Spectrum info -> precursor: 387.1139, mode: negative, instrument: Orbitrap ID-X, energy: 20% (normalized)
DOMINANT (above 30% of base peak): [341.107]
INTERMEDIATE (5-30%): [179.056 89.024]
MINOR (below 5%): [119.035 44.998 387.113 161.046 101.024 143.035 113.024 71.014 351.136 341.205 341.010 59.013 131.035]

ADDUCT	[M+HCOO]-
NEUTRAL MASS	342.1162
FRAGMENTS	341.107 C12H21O11-, 179.056 C6H11O6-, 119.035 C4H7O4-, 89.024 C3H5O3-, 44.998 CHO2-
FORMULA	C12H22O11
RDBE	2
NP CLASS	Carbohydrates > Saccharides > Disaccharides
GROUPS	alcohol; glycoside
SMILES	OCC1OC(OC2OC(CO)C(O)C(O)C2O)C(O)C(O)C1O
NAME	trehalose
REPORTED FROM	Caenorhabditis elegans, Streptomyces coelicolor, among others
